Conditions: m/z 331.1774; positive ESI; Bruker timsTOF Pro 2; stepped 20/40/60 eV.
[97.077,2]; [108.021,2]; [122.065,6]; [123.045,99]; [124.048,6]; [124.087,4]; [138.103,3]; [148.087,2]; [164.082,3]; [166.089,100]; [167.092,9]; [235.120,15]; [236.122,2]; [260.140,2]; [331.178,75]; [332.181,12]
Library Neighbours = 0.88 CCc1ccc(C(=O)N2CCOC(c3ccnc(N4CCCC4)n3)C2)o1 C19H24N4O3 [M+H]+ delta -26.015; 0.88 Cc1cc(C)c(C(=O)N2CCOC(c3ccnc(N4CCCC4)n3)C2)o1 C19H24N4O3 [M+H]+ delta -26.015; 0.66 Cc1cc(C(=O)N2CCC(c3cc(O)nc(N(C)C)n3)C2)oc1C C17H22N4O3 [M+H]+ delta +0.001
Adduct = [M+H]+
Formula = C17H22N4O3
Precursor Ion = C17H23N4O3+
Fragments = 235.120 C11H15N4O2+; 164.082 C8H10N3O+; 138.103 C7H12N3+; 124.087 C6H10N3+; 123.045 C7H7O2+
Rdbe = 9
Smiles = CCc1ccc(C(=O)N2CCOC(c3ccnc(N(C)C)n3)C2)o1
